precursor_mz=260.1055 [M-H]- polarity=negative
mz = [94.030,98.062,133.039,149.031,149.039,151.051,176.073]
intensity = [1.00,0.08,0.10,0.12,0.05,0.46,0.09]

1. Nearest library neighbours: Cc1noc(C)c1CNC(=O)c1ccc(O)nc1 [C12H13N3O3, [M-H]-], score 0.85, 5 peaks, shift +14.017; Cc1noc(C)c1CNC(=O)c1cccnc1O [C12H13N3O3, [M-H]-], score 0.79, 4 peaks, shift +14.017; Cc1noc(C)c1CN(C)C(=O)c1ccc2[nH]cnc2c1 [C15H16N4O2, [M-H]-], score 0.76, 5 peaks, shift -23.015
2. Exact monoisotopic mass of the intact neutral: 261.1113
3. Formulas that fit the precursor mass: C13H15N3O3 (+5.5 ppm), C11H17F2N3S (+6.3 ppm), C9H19F3NO2P (+8.5 ppm); 17 CHNOPSFCl formulas within 10 ppm
4. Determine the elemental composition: C13H15N3O3
5. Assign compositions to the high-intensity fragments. 151.051 C7H7N2O2-, 133.039 C7H5N2O-, 98.062 C5H8NO-, 94.030 C5H4NO-
6. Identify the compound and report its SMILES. Cc1noc(C)c1CN(C)C(=O)c1ccc(O)nc1
7. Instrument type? Bruker timsTOF Pro 2
8. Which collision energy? 40 eV
9. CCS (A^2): 171.9
